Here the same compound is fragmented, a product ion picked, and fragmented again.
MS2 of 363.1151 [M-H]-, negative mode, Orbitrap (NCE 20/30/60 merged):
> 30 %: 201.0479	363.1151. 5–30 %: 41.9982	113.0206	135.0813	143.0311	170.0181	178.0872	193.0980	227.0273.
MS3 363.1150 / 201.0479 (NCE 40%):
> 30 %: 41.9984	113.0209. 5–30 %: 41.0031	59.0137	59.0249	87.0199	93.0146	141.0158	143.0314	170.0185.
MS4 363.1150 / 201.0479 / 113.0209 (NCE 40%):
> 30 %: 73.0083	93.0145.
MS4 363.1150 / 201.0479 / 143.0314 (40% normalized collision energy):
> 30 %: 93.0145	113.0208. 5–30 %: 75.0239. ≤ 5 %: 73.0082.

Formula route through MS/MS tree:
C18H17F2N2O4-, minus C10H10O2 gives C8H7F2N2O2-, minus C2H4N2O2 gives C6H3F2-
C18H17F2N2O4-, minus C10H10O2 gives C8H7F2N2O2-, minus CH2N2O gives C7H5F2O-
{"formula": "C18H18F2N2O4", "class": "Benzenoids > Benzene and substituted derivatives > Phenylacetamides", "smiles": "CCc1c(C(=O)NNC(=O)C(O)c2cc(F)cc(F)c2)ccc(O)c1C"}
